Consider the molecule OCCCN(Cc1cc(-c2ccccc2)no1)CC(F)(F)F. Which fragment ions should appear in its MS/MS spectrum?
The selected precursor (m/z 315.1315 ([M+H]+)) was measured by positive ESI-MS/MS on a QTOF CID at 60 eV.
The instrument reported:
major (30-100%): 126.0533,77.0389
moderate (5-30%): 76.0560,105.0338,103.0551,130.0659,128.0625
minor (0-5%): 104.0501,112.0371
